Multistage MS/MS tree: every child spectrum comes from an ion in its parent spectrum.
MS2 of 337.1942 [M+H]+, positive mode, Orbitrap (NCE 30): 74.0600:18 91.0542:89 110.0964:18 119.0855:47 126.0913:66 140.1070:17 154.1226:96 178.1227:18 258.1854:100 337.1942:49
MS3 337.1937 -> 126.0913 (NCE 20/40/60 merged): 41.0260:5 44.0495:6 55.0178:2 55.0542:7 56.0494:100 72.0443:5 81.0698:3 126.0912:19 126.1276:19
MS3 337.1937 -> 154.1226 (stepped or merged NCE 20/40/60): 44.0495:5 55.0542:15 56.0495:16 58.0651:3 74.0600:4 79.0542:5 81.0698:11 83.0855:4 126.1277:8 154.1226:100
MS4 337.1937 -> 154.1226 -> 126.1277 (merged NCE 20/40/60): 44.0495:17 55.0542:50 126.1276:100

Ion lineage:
C18H29N2O2S+ -(C11H17NOS)-> C7H12NO+
C18H29N2O2S+ -(C9H13NOS)-> C9H16NO+ -(CO)-> C8H16N+
Formula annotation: C18H28N2O2S. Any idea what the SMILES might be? S1(=O)(=NC)CCC2(CC1)CN(CC(C)c1ccccc1)CCO2.
